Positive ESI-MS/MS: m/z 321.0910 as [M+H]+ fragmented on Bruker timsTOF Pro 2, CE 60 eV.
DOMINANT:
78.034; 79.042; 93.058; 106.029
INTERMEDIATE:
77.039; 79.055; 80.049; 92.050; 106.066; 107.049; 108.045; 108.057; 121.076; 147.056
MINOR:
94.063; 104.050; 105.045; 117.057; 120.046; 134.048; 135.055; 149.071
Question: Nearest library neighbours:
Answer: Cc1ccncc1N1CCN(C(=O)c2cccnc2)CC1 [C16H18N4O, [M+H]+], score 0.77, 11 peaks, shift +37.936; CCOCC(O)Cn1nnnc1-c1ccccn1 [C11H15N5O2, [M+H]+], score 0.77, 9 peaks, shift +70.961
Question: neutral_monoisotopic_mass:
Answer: 320.0831
Question: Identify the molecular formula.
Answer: C15H16N2O4S
Question: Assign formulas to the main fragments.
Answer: 106.029 C6H4NO+; 93.058 C6H7N+; 78.034 C5H4N+
Question: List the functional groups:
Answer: amide, sulfone, pyridine, furan
Question: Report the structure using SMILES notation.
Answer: Cc1ccc(C2CS(=O)(=O)CCN2C(=O)c2cccnc2)o1
Question: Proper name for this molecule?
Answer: 3-(5-methylfuran-2-yl)-4-(pyridine-3-carbonyl)-1lambda6-thiomorpholine-1,1-dione
